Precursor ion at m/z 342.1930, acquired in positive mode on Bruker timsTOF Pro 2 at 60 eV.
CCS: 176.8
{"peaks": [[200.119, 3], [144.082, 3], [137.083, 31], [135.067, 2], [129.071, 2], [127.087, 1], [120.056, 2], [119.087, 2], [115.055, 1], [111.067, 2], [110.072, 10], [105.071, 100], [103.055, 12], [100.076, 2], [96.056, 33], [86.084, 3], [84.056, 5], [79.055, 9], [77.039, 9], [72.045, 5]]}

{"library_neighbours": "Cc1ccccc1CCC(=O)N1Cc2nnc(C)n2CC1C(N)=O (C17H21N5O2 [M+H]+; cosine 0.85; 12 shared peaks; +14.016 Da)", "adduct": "[M+H]+", "candidate_formulas": "C18H23N5O2 (+1.6 ppm), C12H25F2N5O4 (-5.1 ppm), C16H33Cl2NO2 (-9.1 ppm), C18H28FNO2S (+9.5 ppm); 32 CHNOPSFCl formulas within 10 ppm", "formula": "C18H23N5O2", "fragments": "137.083 C6H9N4+, 110.072 C5H8N3+, 105.071 C8H9+, 103.055 C8H7+, 96.056 C4H6N3+, 79.055 C6H7+, 77.039 C6H5+, 72.045 C3H6NO+", "diagnostic_ions": "77.039 = phenyl", "groups": "amide; benzene ring", "smiles": "Cc1ccccc1CC(=O)N1Cc2nnc(C)n2CC1C(=O)N(C)C"}
